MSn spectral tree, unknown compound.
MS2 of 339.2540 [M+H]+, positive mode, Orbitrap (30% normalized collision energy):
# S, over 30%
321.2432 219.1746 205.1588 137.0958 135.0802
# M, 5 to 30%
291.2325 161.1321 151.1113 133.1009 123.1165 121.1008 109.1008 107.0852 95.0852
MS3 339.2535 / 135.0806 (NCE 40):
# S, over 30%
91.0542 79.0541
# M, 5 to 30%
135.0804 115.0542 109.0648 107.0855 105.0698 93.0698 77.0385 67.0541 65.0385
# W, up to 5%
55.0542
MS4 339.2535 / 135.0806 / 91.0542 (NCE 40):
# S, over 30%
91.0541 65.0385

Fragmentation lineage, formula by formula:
C20H35O4+, minus C11H24O3 gives C9H11O+, minus C2H4O gives C7H7+
Best-fit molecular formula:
C20H34O4
Proposed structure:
CC1=CC(=O)C2C(C)(C)CCCC2(C)C1CCC(C)(O)C(O)CO
